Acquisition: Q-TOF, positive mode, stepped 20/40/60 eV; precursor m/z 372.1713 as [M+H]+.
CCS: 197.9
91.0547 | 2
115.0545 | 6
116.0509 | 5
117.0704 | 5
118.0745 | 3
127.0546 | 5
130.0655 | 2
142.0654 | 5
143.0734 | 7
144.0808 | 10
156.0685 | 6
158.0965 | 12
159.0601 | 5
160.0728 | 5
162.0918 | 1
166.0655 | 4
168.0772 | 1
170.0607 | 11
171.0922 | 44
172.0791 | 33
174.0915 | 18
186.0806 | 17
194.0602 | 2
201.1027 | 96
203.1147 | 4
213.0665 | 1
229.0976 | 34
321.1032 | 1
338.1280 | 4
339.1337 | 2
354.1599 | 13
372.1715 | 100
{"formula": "C23H21N3O2", "smiles": "CC(C)c1ccc2nc(CC(=O)Nc3cccc4ccccc34)[nH]c(=O)c2c1", "name": "N-(naphthalen-1-yl)-2-[4-oxo-6-(propan-2-yl)-3,4-dihydroquinazolin-2-yl]acetamide"}
